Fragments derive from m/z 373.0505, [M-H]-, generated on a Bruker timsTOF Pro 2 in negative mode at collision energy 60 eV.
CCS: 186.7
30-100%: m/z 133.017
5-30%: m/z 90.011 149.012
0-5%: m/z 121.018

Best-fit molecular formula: C17H14N2O6S. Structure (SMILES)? COC(=O)c1ccc2c(c1)CCN2S(=O)(=O)c1ccc2[nH]c(=O)oc2c1.
